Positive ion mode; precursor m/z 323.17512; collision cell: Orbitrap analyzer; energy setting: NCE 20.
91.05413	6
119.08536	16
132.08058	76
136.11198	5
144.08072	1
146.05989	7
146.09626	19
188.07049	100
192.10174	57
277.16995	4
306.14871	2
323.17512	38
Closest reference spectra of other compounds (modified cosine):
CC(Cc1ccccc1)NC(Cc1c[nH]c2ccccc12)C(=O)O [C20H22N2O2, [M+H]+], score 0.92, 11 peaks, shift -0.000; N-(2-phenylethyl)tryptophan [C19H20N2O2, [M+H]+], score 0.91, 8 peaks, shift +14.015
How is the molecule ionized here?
[M+H]+
Candidate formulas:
C10H20F2N8O2 (+0.4 ppm), C20H22N2O2 (-0.9 ppm), C12H26N4O4S (+1.1 ppm), C17H23FN2O3 (-4.4 ppm); 14 CHNOPSFCl formulas within 5 ppm
What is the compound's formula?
C20H22N2O2
What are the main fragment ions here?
192.10174 C11H14NO2+; 188.07049 C11H10NO2+; 132.08058 C9H10N+
Is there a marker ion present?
91.05413 = benzyl/tropylium
Identified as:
N-(2-phenylpropyl)tryptophan
Putative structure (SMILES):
CC(CNC(Cc1c[nH]c2ccccc12)C(=O)O)c1ccccc1
